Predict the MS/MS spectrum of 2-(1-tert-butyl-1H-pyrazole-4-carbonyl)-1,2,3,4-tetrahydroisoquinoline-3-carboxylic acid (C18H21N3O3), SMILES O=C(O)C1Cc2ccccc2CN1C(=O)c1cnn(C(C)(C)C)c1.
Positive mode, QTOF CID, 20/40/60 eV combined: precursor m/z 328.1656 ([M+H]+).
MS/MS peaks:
95.025|100 / 132.081|7 / 151.087|50
CCS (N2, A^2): 180.9
